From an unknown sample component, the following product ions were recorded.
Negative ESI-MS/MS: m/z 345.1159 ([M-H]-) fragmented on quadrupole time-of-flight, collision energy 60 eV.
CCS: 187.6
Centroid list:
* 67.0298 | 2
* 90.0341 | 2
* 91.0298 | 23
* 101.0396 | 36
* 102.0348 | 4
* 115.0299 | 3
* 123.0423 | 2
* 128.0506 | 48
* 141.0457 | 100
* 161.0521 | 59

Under [M-H]-, neutral M equals 345.1159 + 1.0073 = 346.1232 Da.
Of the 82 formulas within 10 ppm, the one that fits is C20H15FN4O (+0.5 ppm, RDBE 15).
My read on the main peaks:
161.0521 C9H6FN2-, loss of C11H8N2O
141.0457 C9H5N2-, loss of C11H9FN2O
128.0506 C9H6N-, loss of C11H8FN3O
102.0348 C7H4N-, loss of C13H10FN3O
Which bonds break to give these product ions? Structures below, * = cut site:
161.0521 *c1ccc(-n2ccnc2)c(F)c1
141.0457 *c1ccc(-n2ccnc2)c(*)c1
128.0506 *c1cncc2ccccc12
Record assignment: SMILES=O=C(NCc1ccc(-n2ccnc2)c(F)c1)c1cncc2ccccc12; formula=C20H15FN4O
